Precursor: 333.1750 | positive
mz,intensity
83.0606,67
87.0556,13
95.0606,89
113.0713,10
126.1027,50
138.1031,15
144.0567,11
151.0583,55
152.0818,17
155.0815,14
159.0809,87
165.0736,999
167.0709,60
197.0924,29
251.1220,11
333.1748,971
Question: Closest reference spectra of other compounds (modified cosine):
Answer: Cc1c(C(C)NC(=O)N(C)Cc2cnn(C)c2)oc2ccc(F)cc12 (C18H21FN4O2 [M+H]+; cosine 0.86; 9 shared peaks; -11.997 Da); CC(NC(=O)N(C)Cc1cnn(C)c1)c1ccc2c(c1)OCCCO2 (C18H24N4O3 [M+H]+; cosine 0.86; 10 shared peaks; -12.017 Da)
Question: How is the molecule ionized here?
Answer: [M+H]+
Question: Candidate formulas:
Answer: C17H24N4OS (+1.9 ppm), C15H26FN2O3P (+3.7 ppm), C14H22F2N4O3 (+5.2 ppm), C18H25N2O2P (+7.1 ppm), C13H26F2O7 (+9.2 ppm); 35 CHNOPSFCl formulas within 10 ppm
Question: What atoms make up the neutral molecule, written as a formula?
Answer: C17H24N4OS
Question: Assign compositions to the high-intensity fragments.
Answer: 165.0736 C10H13S+, 95.0606 C5H7N2+, 83.0606 C4H7N2+
Question: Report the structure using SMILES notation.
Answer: CCSc1ccc(C(C)NC(=O)N(C)Cc2cnn(C)c2)cc1
Question: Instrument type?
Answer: Bruker timsTOF Pro 2
Question: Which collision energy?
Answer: 20 eV
Question: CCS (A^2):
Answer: 173.8
